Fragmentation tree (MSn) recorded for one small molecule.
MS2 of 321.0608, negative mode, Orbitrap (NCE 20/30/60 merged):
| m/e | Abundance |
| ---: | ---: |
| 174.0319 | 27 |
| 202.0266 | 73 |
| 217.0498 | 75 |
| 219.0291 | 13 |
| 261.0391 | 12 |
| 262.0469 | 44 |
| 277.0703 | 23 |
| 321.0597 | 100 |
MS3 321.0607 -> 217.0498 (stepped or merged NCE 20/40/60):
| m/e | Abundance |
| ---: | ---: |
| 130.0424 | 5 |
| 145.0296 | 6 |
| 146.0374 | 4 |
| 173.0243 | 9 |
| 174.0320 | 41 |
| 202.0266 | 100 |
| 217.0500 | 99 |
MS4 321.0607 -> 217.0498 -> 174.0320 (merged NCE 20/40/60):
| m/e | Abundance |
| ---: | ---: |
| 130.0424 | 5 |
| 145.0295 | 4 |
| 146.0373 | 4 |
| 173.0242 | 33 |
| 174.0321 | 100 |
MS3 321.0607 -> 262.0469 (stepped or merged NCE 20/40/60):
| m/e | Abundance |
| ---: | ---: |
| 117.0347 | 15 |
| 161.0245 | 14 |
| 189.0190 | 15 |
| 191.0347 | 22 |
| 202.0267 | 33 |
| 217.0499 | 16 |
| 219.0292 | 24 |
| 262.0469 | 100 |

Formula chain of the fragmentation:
C15H13O8- -(C3H4O4)-> C12H9O4- -(C2H3O)-> C10H6O3-
C15H13O8- -(C2H3O2)-> C13H10O6-
{"adduct": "[M-H]-", "formula": "C15H14O8", "smiles": "COC(=O)c1c(O)c(O)cc2oc3c(c(=O)c12)COC(C)(O)C3", "name": "methyl 3,7,8-trihydroxy-3-methyl-10-oxo-1,4-dihydropyrano[4,3-b]chromene-9-carboxylate"}
